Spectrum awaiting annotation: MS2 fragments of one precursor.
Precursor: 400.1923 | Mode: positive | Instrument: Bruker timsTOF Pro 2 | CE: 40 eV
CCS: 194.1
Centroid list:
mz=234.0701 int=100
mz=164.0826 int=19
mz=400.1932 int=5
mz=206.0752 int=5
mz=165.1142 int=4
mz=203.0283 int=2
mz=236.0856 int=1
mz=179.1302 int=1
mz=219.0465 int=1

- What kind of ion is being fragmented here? [M+H]+
- Exact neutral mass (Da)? 399.1841
- formula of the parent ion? C19H26N7OS+
- Assign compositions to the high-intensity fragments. 234.0701 C11H12N3OS+; 206.0752 C10H12N3S+; 165.1142 C8H13N4+
- Suggest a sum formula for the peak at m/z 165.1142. C8H13N4+
- The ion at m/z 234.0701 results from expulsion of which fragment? C8H14N4
- Elemental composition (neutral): C19H25N7OS
- RDBE: 11
- Functional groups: tertiary amine; piperidine; thiazole
- 2D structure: Cc1nc(C2CCCN(Cc3csc(-c4c(C)c(C)nn(C)c4=O)n3)C2)n[nH]1
